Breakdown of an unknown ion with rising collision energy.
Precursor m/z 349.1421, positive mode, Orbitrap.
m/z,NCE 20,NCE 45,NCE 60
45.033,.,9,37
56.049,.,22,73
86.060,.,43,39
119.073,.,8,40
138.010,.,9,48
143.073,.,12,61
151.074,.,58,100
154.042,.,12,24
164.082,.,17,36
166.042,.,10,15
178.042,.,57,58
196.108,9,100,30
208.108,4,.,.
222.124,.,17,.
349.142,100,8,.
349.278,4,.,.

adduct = [M+H]+
fragments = 222.124 C11H16N3O2+, 196.108 C9H14N3O2+, 178.042 C10H9ClN+, 166.042 C9H9ClN+, 164.082 C8H10N3O+, 154.042 C8H9ClN+, 143.073 C10H9N+, 138.010 C7H5ClN+
formula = C17H21ClN4O2
smiles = COCc1nc(OC)cc(N2CCN(c3cccc(Cl)c3)CC2)n1
